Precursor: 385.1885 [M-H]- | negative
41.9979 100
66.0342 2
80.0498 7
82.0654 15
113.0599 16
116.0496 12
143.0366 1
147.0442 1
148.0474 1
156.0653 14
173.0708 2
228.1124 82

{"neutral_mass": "386.1954", "formula": "C20H26N4O4", "fragments": "41.9979 CNO-", "diagnostic_ions": "41.9979 = cyanate", "rdbe": "10", "groups": "carboxylic acid, amide, urea, benzene ring, indole, piperazine", "smiles": "CCC(C)C(NC(=O)N1CCN(C(=O)c2cc3ccccc3[nH]2)CC1)C(=O)O", "instrument": "Orbitrap ID-X", "collision_energy": "60% (normalized)"}
